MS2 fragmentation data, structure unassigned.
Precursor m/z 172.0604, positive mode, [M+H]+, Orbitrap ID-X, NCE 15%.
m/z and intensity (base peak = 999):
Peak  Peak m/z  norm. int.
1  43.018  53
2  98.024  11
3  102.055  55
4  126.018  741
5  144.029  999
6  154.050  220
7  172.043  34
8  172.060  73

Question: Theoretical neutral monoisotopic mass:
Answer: 171.0532
Question: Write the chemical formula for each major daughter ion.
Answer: 154.050 C7H8NO3+; 144.029 C5H6NO4+; 126.018 C5H4NO3+; 43.018 C2H3O+
Question: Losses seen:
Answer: H2O (water) to 154.050; C2H4 (ethylene) to 144.029; C2H6O (ethanol) to 126.018
Question: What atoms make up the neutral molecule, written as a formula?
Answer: C7H9NO4
Question: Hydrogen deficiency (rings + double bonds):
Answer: 4
Question: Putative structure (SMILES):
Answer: CCOc1oc(C)nc1C(=O)O
Question: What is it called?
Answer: 5-Ethoxy-2-methyloxazole-4-carboxylic acid
